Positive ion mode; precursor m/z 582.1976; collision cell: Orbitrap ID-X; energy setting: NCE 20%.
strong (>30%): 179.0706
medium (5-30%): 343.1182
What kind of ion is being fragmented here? [M+H]+. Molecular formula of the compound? C30H31NO11. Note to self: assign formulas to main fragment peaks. 343.1182 C19H19O6+, 179.0706 C10H11O3+. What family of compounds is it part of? Phenylpropanoids and polyketides > Depsides and depsidones. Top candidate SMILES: COc1cc(C)c(C(=O)Oc2cc(C)c(C(=O)Oc3cc(C)c(C(=O)NC(C)C(=O)O)c(O)c3)c(OC)c2)c(OC)c1. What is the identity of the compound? Amidepsine E.
